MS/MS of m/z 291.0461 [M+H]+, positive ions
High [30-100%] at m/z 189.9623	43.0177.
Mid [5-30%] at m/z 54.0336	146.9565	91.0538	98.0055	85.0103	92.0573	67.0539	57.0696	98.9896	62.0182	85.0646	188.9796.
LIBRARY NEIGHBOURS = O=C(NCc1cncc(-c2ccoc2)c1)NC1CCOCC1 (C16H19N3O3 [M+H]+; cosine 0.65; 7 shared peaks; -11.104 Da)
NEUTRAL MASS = 290.0395
CANDIDATE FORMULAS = C6H10F3N4O4P (-1.2 ppm), C10H14N2O4S2 (-2.3 ppm), C9H9F2N4O3P (+2.7 ppm), C8H14ClF2N2O3P (-3.6 ppm), C10H8F6O3 (+3.7 ppm); 33 CHNOPSFCl formulas within 5 ppm
FORMULA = C10H14N2O4S2
FRAGMENTS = 189.9623 C5H4NO3S2+, 146.9565 C4H3O2S2+, 98.0055 C4H4NS+, 54.0336 C3H4N+, 43.0177 C2H3O+
SMILES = CC1(NC(=O)c2csc(S(N)(=O)=O)c2)CCOC1
INSTRUMENT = Orbitrap ID-X
COLLISION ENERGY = NCE 60
